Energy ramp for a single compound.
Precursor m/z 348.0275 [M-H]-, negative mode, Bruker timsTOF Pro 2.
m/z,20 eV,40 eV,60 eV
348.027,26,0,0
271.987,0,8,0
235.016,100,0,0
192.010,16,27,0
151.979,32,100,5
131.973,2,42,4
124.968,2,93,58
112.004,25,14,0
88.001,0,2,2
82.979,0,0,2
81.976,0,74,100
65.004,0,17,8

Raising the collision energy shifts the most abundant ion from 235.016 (C8H6F3N2OS-) to 81.976 (C3NS-).
FRAGMENTS: 235.016 C8H6F3N2OS-; 151.979 C4HF3NS-; 131.973 C4F2NS-; 112.004 C4H2NO3-; 81.976 C3NS-; 65.004 C4HO-
FORMULA: C12H10F3N3O4S
SMILES: CCC(NC(=O)c1ccc([N+](=O)[O-])o1)c1nc(C(F)(F)F)cs1
NAME: 5-nitro-N-{1-[4-(trifluoromethyl)-1,3-thiazol-2-yl]propyl}furan-2-carboxamide
